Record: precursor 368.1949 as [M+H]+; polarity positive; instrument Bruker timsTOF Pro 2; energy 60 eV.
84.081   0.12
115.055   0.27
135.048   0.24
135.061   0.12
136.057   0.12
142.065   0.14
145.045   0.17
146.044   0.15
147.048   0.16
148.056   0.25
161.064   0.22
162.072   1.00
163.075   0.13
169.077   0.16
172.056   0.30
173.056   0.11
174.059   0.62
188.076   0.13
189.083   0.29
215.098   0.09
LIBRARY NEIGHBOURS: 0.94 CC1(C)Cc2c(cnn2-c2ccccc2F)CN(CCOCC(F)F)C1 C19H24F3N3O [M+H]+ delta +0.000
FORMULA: C19H24F3N3O
FRAGMENTS: 215.098 C13H12FN2+, 188.076 C8H10F2N2O+, 169.077 C11H9N2+, 162.072 C7H10F2NO+, 136.057 C5H8F2NO+, 84.081 C5H10N+
RDBE: 8
SMILES: CC1(C)Cc2c(cnn2-c2ccc(F)cc2)CN(CCOCC(F)F)C1
